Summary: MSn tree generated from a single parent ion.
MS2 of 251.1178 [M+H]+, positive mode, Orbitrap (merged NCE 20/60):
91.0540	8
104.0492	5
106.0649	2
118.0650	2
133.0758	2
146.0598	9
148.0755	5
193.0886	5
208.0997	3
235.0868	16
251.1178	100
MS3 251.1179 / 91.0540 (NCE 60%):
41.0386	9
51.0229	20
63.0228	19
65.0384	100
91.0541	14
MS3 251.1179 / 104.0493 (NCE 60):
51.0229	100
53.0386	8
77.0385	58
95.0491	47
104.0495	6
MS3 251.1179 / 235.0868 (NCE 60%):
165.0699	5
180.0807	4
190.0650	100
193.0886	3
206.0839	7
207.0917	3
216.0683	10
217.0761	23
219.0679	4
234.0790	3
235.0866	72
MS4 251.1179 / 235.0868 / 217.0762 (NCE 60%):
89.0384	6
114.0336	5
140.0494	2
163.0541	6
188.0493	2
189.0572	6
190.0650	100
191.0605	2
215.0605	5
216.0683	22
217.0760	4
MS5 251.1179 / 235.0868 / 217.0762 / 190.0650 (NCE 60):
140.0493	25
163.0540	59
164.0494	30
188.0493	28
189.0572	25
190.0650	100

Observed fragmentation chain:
C16H15N2O+, minus C9H8N2O gives C7H7+
C16H15N2O+, minus CH4 gives C15H11N2O+, minus H2O gives C15H9N2+, minus CHN gives C14H8N+
{"formula": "C16H14N2O", "class": "Organoheterocyclic compounds / Diazanaphthalenes", "np_class": "Alkaloids > Anthranilic acid alkaloids", "name": "Arborine", "smiles": "Cn1c(Cc2ccccc2)nc(=O)c2ccccc21", "main_genus": "Glycosmis"}
